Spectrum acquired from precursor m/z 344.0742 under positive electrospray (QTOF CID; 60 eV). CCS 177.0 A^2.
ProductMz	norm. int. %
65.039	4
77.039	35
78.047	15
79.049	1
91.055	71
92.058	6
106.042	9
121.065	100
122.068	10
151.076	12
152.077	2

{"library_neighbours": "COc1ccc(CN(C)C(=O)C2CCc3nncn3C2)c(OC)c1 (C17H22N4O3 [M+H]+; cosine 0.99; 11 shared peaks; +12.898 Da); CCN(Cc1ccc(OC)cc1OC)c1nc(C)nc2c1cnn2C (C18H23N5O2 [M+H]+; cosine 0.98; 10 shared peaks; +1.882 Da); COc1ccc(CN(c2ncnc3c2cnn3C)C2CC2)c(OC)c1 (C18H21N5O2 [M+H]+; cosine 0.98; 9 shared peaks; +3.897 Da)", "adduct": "[M+H]+", "formula": "C13H17N3O4S2", "smiles": "COc1ccc(CN(C)c2ncc(S(N)(=O)=O)s2)c(OC)c1"}
